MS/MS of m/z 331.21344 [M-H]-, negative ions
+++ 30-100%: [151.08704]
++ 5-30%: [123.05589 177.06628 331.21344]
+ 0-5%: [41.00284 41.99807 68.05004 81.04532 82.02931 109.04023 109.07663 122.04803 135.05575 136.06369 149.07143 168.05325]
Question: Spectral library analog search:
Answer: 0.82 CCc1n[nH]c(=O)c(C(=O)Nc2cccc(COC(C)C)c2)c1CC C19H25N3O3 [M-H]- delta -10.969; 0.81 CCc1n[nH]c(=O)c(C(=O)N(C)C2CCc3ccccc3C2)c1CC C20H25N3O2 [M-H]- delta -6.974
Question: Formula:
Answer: C18H28N4O2
Question: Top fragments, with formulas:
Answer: 177.06628 C9H9N2O2-, 151.08704 C8H11N2O-, 109.04023 C5H5N2O-
Question: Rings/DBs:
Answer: 7
Question: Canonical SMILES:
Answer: Cc1nc(C(C)C)[nH]c(=O)c1C(=O)NC1C2CCCC1CC(N)C2
Question: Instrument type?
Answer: Orbitrap ID-X
Question: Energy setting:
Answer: NCE 60
